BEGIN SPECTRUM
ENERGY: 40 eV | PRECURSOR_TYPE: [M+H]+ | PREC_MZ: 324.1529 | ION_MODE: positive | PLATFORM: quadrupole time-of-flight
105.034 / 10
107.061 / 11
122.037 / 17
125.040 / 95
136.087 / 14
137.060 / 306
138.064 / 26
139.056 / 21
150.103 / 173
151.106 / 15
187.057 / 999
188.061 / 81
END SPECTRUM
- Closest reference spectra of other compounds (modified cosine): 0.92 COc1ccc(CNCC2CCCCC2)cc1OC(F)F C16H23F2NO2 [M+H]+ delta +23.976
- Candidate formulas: C16H19F2N3O2 (+3.4 ppm), C10H21N5O7 (+4.7 ppm), C11H19F6N3O (+7.4 ppm); 34 CHNOPSFCl formulas within 10 ppm
- Formula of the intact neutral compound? C16H19F2N3O2
- Fragment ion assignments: 187.057 C9H9F2O2+, 150.103 C8H12N3+, 137.060 C8H9O2+
- Structure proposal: c1cc(OC)c(OC(F)F)cc1CN(C)c1nc(C)cc(C)n1
